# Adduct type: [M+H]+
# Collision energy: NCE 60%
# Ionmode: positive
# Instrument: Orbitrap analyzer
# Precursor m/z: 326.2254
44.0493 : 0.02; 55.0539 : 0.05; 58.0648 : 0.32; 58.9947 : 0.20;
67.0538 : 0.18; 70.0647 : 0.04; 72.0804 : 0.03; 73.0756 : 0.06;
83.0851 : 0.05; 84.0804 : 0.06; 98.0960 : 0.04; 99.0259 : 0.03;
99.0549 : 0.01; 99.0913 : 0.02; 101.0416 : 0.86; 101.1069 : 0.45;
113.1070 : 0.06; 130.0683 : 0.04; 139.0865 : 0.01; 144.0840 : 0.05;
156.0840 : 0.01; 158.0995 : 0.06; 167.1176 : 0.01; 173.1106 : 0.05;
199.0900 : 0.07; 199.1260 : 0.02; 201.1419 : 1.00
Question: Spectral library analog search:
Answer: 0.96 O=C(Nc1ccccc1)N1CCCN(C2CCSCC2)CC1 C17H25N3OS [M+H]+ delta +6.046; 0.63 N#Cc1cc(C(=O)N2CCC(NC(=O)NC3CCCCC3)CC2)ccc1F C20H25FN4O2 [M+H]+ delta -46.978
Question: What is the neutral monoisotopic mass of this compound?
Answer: 325.2188
Question: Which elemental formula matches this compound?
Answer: C17H31N3OS
Question: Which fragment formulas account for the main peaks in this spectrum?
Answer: 201.1419 C10H21N2S+; 101.1069 C5H13N2+; 101.0416 C5H9S+; 58.9947 C2H3S+; 58.0648 C3H8N+
Question: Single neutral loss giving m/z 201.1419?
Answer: C7H11NO
Question: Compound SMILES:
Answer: C1CN(C2CCSCC2)CCCN1C(=O)NC1CCCCC1
